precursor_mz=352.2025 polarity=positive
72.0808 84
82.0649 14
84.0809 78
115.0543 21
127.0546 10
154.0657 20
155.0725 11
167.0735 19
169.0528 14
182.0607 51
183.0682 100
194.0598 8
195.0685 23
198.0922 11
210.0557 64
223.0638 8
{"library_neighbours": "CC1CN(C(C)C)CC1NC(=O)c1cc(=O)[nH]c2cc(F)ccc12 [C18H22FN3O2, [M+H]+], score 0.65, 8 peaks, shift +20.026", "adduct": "[M+H]+", "candidate_formulas": "C21H25N3O2 (+1.6 ppm), C13H26F5N3O2 (+2.0 ppm), C18H29N3O2S (-8.0 ppm), C17H21N9 (+9.2 ppm), C18H26F5N (-9.4 ppm); 34 CHNOPSFCl formulas within 10 ppm", "formula": "C21H25N3O2", "fragments": "210.0557 C13H8NO2+; 195.0685 C13H9NO+; 183.0682 C12H9NO+; 182.0607 C12H8NO+; 167.0735 C12H9N+; 115.0543 C9H7+; 84.0809 C5H10N+; 72.0808 C4H10N+", "diagnostic_ions": "84.0809 = tetrahydropyridinium (piperidine type)", "smiles": "COc1ccc2ccccc2c1-c1cc(CN(C)C2CCNCC2)on1", "instrument": "Bruker timsTOF Pro 2", "collision_energy": "60 eV", "ccs": "189.4"}
